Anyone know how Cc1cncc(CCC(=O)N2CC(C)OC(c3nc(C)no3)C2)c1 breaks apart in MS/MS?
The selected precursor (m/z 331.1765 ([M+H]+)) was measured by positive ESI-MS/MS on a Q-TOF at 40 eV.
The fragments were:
120.081  999 (C8H10N+)
148.076  847 (C9H10NO+)
106.066  299 (C7H8N+)
100.076  273 (C5H10NO+)
247.145  116 (C14H19N2O2+)
184.109  110 (C8H14N3O2+)
331.177  90 (C17H23N4O3+)
72.081  54 (C4H10N+)
Collision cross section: 173.8
